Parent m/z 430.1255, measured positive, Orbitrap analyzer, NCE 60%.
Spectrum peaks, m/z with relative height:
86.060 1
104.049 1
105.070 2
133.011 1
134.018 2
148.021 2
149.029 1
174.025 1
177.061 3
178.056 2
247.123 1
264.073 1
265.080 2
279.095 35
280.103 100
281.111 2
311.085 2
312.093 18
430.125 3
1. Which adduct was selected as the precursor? [M+H]+
2. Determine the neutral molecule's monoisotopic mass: 429.1181
3. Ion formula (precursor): C21H24N3O3S2+
4. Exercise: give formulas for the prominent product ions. 279.095 C17H15N2S+
5. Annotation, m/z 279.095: C17H15N2S+
6. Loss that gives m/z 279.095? C4H9NO3S
7. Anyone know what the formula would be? C21H23N3O3S2
8. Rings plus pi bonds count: 12
9. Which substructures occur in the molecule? aniline nitrogen; sulfonamide; benzene ring; morpholine; thiazole
10. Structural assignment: Cc1ccc(Nc2nc(-c3ccc(S(=O)(=O)N4CCOCC4)cc3)cs2)cc1C
11. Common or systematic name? N-(3,4-dimethylphenyl)-4-[4-(4-morpholinylsulfonyl)phenyl]-1,3-thiazol-2-amine
